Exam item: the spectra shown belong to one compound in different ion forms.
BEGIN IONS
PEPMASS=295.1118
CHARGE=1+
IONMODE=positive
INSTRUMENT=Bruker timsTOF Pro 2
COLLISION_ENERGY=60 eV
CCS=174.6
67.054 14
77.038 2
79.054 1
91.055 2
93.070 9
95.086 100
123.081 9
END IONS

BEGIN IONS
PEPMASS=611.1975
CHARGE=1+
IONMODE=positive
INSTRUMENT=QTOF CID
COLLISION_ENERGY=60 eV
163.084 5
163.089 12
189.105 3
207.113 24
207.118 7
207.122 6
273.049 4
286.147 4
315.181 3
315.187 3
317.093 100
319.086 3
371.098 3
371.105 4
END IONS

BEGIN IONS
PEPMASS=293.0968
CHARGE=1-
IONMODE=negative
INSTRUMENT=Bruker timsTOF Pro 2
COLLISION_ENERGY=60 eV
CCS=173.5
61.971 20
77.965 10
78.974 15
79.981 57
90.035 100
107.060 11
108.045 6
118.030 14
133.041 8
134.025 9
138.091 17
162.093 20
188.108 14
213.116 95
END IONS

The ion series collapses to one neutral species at 294.1045 from 295.1118 as [M+H]+; 294.1041 from 611.1975 as [2M+Na]+; 294.1041 from 293.0968 as [M-H]-.
1. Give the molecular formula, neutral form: C14H18N2O3S
2. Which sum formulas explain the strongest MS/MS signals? from the [M+H]+ precursor, 123.081 C8H11O+; 95.086 C7H11+; 93.070 C7H9+; 67.054 C5H7+
3. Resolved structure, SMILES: NS(=O)(=O)c1cccc(NC(=O)C23CCC(CC2)C3)c1
